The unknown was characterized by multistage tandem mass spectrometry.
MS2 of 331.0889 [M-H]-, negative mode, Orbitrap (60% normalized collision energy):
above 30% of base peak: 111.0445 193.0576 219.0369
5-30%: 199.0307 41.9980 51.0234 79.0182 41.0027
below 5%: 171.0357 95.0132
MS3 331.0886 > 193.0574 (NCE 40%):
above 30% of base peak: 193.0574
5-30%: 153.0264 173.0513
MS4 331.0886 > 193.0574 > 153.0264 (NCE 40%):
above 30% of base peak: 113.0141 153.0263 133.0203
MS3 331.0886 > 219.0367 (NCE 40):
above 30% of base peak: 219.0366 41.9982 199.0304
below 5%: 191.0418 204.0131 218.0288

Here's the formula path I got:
C17H13F2N2O3- -(C7H6O3)-> C10H7F2N2- -(C3H4)-> C7H3F2N2-
C17H13F2N2O3- -(C3H9FO3)-> C14H4FN2-
1. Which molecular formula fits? C17H14F2N2O3
2. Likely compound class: Haloquinolines
3. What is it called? N-(6,8-difluoro-2-methylquinolin-4-yl)-5-(methoxymethyl)furan-2-carboxamide
4. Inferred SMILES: COCc1ccc(C(=O)Nc2cc(C)nc3c(F)cc(F)cc23)o1
